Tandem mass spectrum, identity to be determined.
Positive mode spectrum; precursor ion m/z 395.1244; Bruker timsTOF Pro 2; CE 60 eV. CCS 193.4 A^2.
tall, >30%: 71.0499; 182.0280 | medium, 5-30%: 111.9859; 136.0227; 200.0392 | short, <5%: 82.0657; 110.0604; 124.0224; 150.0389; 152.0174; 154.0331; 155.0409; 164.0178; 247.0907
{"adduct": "[M+H]+", "formula": "C19H20F2N2O3S", "smiles": "O=C(c1csc(C2CCCO2)n1)N1CCC(Oc2ccc(F)cc2F)CC1"}
